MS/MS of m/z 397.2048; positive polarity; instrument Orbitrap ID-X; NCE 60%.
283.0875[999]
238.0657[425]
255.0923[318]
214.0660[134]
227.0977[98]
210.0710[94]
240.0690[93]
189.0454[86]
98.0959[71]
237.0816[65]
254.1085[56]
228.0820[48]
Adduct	[M+H]+
Formula	C21H32O5S
Fragments	238.0657 C12H14O3S+; 214.0660 C10H14O3S+; 210.0710 C11H14O2S+
Groups	ketone, sulfate ester, steroid-type tetracycle
Smiles	CC(=O)C1CCC2C3CC=C4CC(OS(=O)(=O)O)CCC4(C)C3CCC12C
Name	pregnenolone sulfate
Reported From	Homo sapiens
